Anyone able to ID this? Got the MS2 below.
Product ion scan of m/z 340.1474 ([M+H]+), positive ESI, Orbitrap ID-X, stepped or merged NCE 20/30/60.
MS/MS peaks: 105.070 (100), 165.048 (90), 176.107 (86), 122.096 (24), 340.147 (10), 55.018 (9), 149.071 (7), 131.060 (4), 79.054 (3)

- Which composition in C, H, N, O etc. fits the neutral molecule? C19H21N3OS
- Please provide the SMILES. Cc1cc(C)c(C#N)c(SCCC(=O)NCCc2ccccc2)n1
